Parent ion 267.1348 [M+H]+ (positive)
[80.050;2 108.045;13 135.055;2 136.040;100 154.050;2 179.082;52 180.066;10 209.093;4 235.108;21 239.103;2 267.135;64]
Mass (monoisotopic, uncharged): 266.1267
Elemental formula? C13H18N2O4
Deduce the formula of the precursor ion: C13H19N2O4+
Proper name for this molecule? 4-(5-cyclopropyl-1,3-oxazole-4-carbonyl)-2-(methoxymethyl)morpholine
Best-matching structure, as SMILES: COCC1CN(C(=O)c2ncoc2C2CC2)CCO1
Which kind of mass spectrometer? Bruker timsTOF Pro 2
Which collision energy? 20 eV
CCS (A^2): 155.8
